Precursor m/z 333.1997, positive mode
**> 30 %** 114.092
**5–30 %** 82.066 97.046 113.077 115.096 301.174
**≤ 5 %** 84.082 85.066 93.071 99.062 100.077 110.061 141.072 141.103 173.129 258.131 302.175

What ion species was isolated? [M+H]+. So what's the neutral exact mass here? 332.1911. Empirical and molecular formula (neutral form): C16H26F2N2O3. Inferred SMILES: CNC(=O)C1(COC)CCCN1C(=O)CC1CCC(F)(F)CC1. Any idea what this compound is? 1-[2-(4,4-difluorocyclohexyl)acetyl]-2-(methoxymethyl)-N-methylpyrrolidine-2-carboxamide. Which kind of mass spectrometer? Bruker timsTOF Pro 2. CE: 40 eV. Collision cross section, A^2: 178.6.
